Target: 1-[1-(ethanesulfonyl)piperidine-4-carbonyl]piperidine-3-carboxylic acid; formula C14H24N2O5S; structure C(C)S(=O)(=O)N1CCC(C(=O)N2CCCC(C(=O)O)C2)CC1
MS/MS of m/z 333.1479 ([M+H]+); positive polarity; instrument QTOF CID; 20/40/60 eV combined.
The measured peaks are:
over 30%: 84.081 112.076 130.087 176.075 333.149. 5 to 30%: 82.065 122.028 204.070 315.138. up to 5%: 112.113 152.108 166.087 178.072.
CCS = 171.1
